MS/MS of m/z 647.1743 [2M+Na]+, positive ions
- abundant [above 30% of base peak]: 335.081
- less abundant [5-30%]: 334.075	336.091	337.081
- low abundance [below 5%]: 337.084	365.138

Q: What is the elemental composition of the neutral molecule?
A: C17H16N2O2S
Q: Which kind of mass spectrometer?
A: Bruker timsTOF Pro 2
Q: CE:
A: 20 eV
Q: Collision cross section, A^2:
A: 241.3
